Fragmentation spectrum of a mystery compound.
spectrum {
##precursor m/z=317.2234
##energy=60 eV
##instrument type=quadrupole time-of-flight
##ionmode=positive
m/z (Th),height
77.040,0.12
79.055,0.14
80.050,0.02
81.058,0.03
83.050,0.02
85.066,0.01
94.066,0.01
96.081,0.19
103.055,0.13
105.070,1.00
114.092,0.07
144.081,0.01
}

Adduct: [M+H]+
Fragments: 105.070 C8H9+; 96.081 C6H10N+; 79.055 C6H7+
Formula: C19H28N2O2
Rdbe: 7
Smiles: CC(C(=O)N1CCC(CO)(NCC2CC2)CC1)c1ccccc1
Name: (2R)-1-{4-[(cyclopropylmethyl)amino]-4-(hydroxymethyl)piperidin-1-yl}-2-phenylpropan-1-one
